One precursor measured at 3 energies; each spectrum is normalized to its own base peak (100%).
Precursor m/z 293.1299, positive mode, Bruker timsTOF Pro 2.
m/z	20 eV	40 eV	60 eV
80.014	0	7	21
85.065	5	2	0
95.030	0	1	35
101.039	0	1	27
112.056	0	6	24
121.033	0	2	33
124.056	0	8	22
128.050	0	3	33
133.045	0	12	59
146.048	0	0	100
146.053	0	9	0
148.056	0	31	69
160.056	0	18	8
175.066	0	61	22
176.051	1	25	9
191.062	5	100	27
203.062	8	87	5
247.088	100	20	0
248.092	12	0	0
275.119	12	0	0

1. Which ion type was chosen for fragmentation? [M+H]+
2. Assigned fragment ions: 275.119 C15H16FN2O2+; 247.088 C13H12FN2O2+; 203.062 C11H8FN2O+; 191.062 C10H8FN2O+; 175.066 C10H8FN2+; 95.030 C6H4F+
3. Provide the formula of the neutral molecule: C15H17FN2O3
4. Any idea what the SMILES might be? CCOCC(O)Cn1nc(-c2ccccc2F)ccc1=O
